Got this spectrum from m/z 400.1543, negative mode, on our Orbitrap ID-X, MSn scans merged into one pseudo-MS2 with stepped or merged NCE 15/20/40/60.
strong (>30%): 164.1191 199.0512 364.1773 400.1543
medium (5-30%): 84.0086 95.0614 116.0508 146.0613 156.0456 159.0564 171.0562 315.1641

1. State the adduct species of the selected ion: [M+Cl]-
2. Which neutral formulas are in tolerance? C16H28FNO7 (-0.2 ppm), C20H23N5O2 (-0.8 ppm), C15H23F4N5O (+2.8 ppm); 20 CHNOPSFCl formulas within 5 ppm
3. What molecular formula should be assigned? C20H23N5O2
4. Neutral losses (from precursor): ClH (hydrogen chloride) to 364.1773
5. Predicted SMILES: Cc1cc(C2CCCN(C(=O)Cn3cc(C(N)=O)c4ccccc43)C2)n[nH]1
